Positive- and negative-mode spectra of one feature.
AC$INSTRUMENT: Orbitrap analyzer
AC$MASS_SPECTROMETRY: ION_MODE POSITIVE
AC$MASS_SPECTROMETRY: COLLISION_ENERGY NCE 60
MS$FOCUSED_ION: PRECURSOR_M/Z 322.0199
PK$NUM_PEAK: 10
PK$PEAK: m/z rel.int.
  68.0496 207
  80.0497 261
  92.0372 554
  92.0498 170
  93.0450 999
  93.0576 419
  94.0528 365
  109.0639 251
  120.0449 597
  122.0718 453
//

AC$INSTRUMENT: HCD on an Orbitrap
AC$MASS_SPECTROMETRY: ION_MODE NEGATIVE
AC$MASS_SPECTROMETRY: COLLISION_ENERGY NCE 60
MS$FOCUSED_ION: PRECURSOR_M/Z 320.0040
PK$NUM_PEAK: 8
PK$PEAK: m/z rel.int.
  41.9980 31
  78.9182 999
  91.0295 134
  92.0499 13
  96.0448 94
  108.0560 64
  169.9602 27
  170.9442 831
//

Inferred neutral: 321.0126 from 322.0199 as [M+H]+; 321.0113 from 320.0040 as [M-H]-
{"formula": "C13H12BrN3O2", "fragments": "from the [M+H]+ precursor, 122.0718 C6H8N3+, 120.0449 C7H6NO+, 94.0528 C5H6N2+, 93.0450 C5H5N2+, 92.0372 C5H4N2+", "smiles": "O=C(COc1ccc(Br)cc1)NN=Cc1ccc[nH]1"}
